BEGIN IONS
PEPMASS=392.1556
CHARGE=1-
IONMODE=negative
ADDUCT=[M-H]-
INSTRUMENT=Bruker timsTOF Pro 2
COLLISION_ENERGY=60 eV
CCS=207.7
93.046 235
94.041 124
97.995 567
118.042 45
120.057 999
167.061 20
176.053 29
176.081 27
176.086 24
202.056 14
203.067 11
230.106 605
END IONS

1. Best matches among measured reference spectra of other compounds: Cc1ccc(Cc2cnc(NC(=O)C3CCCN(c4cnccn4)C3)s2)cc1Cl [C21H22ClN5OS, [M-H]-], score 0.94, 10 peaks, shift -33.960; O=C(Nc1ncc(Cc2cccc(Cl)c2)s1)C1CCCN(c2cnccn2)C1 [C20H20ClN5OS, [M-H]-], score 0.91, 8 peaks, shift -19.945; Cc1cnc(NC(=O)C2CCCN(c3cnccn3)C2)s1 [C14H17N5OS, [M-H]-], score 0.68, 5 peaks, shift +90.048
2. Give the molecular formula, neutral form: C21H23N5OS
3. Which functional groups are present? amide; benzene ring; piperidine; thiazole
4. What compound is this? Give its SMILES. C(=O)(Nc1ncc(Cc2ccccc2C)s1)C1CCCN(c2cnccn2)C1
